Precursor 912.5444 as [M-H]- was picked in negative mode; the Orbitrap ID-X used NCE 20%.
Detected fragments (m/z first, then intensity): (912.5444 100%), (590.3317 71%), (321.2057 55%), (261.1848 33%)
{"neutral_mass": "913.5551", "formula": "C51H79NO13", "smiles": "OC1(C(=O)C(=O)N2CCCCC2C(=O)O)OC(CC(OC)C(C)=CC=CC=CC(C)CC(C)C(=O)C(OC)C(O)C(C)=CC(C)C(=O)C=CC(C)CC2CCC(O)C(OC)C2)CCC1C", "name": "Seco Rapamycin"}
